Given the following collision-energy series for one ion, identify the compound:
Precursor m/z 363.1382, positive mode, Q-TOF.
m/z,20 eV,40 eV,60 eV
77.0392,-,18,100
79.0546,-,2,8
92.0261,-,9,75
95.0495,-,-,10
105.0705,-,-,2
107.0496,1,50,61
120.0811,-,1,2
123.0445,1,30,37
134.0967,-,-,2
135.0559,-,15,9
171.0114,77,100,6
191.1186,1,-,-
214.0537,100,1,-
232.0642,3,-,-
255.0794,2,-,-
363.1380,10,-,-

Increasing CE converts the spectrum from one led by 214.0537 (C9H12NO3S+) to one led by 77.0392 (C6H5+).
adduct: [M+H]+
fragments: 214.0537 C9H12NO3S+, 171.0114 C7H7O3S+, 107.0496 C7H7O+, 95.0495 C6H7O+, 92.0261 C6H4O+, 77.0392 C6H5+
formula: C18H22N2O4S
smiles: c1(NC(=O)CN(C)S(=O)(=O)c2ccc(OC)cc2)c(C)cccc1C
